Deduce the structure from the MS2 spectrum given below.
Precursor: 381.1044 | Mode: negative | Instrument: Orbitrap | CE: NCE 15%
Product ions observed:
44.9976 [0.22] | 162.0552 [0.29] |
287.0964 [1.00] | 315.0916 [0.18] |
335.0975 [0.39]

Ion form [M+HCOO]-; neutral M computed as 381.1044 - 44.9982 = 336.1062.
Accurate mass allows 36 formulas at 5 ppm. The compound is C15H17FN4O2S (+1.7 ppm, 9 rings plus double bonds).
Peak-by-peak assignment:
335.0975 C15H16FN4O2S-, loss of formic acid from the adduct (CH2O2)
315.0916 C15H15N4O2S-, loss of CH3FO2
287.0964 C14H15N4OS-, loss of C2H3FO3
Annotated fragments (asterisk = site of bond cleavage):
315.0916 *c1ccccc1OC(C)C(=O)NC1CN(c2nnc(C)s2)C1
Record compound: 2-(2-Fluorophenoxy)-N-[1-(5-methyl-1,3,4-thiadiazol-2-yl)azetidin-3-yl]propanamide [C15H17FN4O2S] Cc1nnc(N2CC(NC(=O)C(C)Oc3ccccc3F)C2)s1
